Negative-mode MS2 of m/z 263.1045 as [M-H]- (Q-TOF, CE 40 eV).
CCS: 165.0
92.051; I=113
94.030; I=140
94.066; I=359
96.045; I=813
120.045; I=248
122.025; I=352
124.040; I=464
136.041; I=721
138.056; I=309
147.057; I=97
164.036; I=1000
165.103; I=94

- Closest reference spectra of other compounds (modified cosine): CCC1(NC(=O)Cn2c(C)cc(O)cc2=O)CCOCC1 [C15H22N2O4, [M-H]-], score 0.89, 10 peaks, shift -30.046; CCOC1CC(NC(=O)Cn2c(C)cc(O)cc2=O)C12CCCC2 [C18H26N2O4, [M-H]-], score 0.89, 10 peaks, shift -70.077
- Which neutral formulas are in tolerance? C13H16N2O4 (+2.9 ppm), C11H21O5P (-3.3 ppm), C11H13FN6O (-6.5 ppm); 18 CHNOPSFCl formulas within 10 ppm
- Which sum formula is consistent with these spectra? C13H16N2O4
- Which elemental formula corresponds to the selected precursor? C13H15N2O4-
- Formula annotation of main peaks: 164.036 C8H6NO3-, 138.056 C7H8NO2-, 136.041 C7H6NO2-, 124.040 C6H6NO2-, 122.025 C6H4NO2-, 120.045 C7H6NO-, 96.045 C5H6NO-, 94.066 C6H8N-
- Molecular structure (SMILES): O=c1cc(O)cc(C)n1CC(=O)NC1C2COCC21
